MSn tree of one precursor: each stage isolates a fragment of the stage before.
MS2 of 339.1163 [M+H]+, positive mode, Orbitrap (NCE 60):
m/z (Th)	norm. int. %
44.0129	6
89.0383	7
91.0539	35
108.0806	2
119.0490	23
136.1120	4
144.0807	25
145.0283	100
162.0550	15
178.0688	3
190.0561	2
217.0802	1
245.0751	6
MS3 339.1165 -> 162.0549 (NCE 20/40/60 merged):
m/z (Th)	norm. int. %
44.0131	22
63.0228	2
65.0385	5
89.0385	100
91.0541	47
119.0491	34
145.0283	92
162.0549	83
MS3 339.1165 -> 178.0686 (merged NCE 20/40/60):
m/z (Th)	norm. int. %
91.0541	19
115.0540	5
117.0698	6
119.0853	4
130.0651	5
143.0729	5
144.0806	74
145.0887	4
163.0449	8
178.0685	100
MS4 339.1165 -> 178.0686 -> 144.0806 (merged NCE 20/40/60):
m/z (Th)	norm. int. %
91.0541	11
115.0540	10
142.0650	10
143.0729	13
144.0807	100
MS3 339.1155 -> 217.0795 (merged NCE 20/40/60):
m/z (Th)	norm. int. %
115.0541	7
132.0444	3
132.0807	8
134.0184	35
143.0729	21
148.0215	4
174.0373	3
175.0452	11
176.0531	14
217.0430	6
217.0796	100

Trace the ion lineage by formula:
C19H19N2O2S+ -(C10H11NS)-> C9H8NO2+
C19H19N2O2S+ -(C9H7NO2)-> C10H12NS+ -(H2S)-> C10H10N+
FORMULA	C19H18N2O2S
SMILES	CCc1cccc(C)c1NC(=S)NC(=O)c1cc2ccccc2o1
